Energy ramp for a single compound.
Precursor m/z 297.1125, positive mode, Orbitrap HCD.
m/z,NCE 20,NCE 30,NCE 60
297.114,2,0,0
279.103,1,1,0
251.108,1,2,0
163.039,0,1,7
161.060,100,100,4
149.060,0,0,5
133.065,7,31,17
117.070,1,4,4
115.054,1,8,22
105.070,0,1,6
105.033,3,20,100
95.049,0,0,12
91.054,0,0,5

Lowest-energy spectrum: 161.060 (C10H9O2+) on top. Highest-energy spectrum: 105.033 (C7H5O+) on top.
Question: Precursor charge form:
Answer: [M+H]+
Question: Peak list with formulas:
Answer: 161.060 C10H9O2+, 133.065 C9H9O+, 115.054 C9H7+, 105.033 C7H5O+, 95.049 C6H7O+
Question: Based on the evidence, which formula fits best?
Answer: C18H16O4
Question: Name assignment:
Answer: Dalosirvat
Question: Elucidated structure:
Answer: O=C(CCC(=O)c1ccc2c(c1)OCCO2)c1ccccc1
